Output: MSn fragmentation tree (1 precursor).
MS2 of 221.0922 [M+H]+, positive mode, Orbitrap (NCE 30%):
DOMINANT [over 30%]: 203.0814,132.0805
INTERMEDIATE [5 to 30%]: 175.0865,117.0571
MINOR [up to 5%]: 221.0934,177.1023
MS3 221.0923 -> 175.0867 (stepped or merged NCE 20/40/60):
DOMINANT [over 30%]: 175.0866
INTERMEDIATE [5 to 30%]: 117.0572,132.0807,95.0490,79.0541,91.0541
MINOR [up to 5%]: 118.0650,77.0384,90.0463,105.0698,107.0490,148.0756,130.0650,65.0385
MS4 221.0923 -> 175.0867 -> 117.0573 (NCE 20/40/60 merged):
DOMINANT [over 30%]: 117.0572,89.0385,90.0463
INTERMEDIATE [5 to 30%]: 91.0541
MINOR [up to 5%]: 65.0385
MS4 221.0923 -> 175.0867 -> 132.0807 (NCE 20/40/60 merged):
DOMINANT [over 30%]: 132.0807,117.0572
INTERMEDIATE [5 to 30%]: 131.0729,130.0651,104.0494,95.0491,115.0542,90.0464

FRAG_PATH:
C11H13N2O3+ -(CH2O2)-> C10H11N2O+ -(C2H4NO)-> C8H7N+
C11H13N2O3+ -(CH2O2)-> C10H11N2O+ -(CHNO)-> C9H10N+
- Formula: C11H12N2O3
- Tentative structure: Cc1c(C(=O)O)cccc1N1CCNC1=O
- Name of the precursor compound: 2-methyl-3-(2-oxoimidazolidin-1-yl)benzoic acid
